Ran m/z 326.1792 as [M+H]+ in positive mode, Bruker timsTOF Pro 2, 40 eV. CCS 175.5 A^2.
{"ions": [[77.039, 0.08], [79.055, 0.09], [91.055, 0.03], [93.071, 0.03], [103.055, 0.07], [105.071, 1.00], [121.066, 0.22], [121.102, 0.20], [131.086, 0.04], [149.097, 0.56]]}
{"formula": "C17H27NO3S", "smiles": "c1cc(CNC2CCCCC2S(C)(=O)=O)c(OCC)cc1C"}
